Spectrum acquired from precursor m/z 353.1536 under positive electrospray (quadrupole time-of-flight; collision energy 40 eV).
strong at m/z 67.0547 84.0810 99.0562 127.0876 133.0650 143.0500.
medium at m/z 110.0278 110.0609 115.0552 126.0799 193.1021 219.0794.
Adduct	[M+H]+
Neutral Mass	352.1457
Precursor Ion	C17H25N2O4S+
Fragments	143.0500 C10H7O+; 133.0650 C9H9O+; 127.0876 C6H11N2O+; 84.0810 C5H10N+; 67.0547 C5H7+
Diagnostic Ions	84.0810 = tetrahydropyridinium (piperidine type)
Formula	C17H24N2O4S
Smiles	CCS(=O)(=O)NC1CCN(C(=O)C2(O)Cc3ccccc3C2)CC1
